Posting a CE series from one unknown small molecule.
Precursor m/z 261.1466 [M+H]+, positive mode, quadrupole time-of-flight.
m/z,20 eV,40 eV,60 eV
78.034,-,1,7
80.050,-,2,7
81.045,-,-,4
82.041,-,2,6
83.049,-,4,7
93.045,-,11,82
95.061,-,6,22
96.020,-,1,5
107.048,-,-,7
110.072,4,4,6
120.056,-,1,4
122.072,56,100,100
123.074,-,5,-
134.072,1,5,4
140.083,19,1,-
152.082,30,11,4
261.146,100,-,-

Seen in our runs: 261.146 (C12H17N6O+) tops the low-energy scan, 122.072 (C6H8N3+) tops the high-energy scan.
Question: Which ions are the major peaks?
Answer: 152.082 C7H10N3O+, 140.083 C6H10N3O+, 122.072 C6H8N3+, 95.061 C5H7N2+, 93.045 C5H5N2+
Question: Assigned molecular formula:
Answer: C12H16N6O
Question: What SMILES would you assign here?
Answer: C1COC(c2ncn[nH]2)C1CNc1ncc(C)cn1
Question: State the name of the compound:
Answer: 5-methyl-N-{[(2S,3S)-2-(1H-1,2,4-triazol-5-yl)oxolan-3-yl]methyl}pyrimidin-2-amine
